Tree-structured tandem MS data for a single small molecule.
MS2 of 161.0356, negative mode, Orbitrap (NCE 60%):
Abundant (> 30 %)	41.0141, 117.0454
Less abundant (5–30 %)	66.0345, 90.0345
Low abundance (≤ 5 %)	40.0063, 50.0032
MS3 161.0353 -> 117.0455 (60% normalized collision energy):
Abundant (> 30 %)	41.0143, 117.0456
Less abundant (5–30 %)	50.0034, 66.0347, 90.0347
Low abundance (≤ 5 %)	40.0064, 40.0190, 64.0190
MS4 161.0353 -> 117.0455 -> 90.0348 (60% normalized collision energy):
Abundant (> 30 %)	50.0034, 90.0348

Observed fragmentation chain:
C8H5N2O2- -(CO2)-> C7H5N2- -(CHN)-> C6H4N-
Question: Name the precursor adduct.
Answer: [M-H]-
Question: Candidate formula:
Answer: C8H6N2O2
Question: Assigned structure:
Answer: c1ccc2c(C(=O)O)n[nH]c2c1
Question: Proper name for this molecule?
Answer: Indazole-3-carboxylic acid
